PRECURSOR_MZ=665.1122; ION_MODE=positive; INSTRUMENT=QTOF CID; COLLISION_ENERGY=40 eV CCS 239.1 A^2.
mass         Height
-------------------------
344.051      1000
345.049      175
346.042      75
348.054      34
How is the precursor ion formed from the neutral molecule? [2M+Na]+. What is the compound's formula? C14H15N3O2S2. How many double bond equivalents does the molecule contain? 9. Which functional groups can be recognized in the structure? amide, pyrrolidine, thiophene, thiazole. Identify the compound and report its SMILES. Cc1csc(NC(=O)C2CCCN2C(=O)c2cccs2)n1. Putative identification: (2S)-N-(4-methyl-1,3-thiazol-2-yl)-1-(thiophene-2-carbonyl)pyrrolidine-2-carboxamide.
